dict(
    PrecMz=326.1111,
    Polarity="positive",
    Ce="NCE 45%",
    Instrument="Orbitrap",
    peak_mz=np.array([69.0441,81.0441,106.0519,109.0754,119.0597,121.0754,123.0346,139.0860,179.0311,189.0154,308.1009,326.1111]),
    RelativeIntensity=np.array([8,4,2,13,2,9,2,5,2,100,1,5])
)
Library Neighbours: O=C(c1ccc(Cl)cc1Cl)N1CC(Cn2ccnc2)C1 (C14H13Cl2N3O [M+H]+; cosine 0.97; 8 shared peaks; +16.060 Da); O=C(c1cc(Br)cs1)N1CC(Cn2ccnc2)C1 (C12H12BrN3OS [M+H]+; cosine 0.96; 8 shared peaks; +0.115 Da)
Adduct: [M+H]+
Formula: C15H14F3N3O2
Fragments: 189.0154 C8H4F3O2+, 121.0754 C7H9N2+, 109.0754 C6H9N2+
Smiles: O=C(c1cccc(OC(F)(F)F)c1)N1CC(Cn2ccnc2)C1
